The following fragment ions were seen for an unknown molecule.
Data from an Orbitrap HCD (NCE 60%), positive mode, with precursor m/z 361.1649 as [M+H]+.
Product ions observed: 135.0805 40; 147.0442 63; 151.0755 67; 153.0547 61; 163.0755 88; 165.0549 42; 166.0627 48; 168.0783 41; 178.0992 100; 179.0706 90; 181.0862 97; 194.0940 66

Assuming [M+H]+, subtracting the adduct gives 361.1649 - 1.0073 = 360.1576 Da for the neutral.
Note: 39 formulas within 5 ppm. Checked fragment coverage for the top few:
C20H24O6 +0.9 ppm, 100%
C13H24N6O4S -1.0 ppm, 100%
C18H26F2O3S +1.5 ppm, 100%
Result: C20H24O6 (+0.9 ppm, RDBE 9). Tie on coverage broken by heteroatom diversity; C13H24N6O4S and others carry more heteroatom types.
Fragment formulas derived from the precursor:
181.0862 C10H13O3+, loss of C10H12O3
179.0706 C10H11O3+, loss of C10H14O3
178.0992 C11H14O2+, loss of C9H11O4
163.0755 C10H11O2+, loss of C10H14O4
151.0755 C9H11O2+, loss of C11H14O4
What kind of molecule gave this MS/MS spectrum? Benzenoids > Benzene and substituted derivatives > Phenylpropanes
Verdict: 3-methoxy-4-[1-(3,4,5-trimethoxyphenyl)propan-2-yloxy]benzaldehyde, formula C20H24O6, SMILES COc1cc(C=O)ccc1OC(C)Cc1cc(OC)c(OC)c(OC)c1.
